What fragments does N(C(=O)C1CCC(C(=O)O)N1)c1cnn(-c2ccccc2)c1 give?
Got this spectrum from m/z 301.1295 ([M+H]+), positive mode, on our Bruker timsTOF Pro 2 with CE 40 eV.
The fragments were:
68.0506[67] [C4H6N+];104.0504[10];106.0655[38];114.0556[88] [C5H8NO2+];116.0502[16];
133.0765[44];143.0611[37] [C9H7N2+];160.0874[100] [C9H10N3+];171.0558[15] [C10H7N2O+];186.0668[9] [C10H8N3O+];
188.0827[30] [C10H10N3O+];210.1027[8] [C13H12N3+]
Ion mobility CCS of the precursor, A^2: 172.3
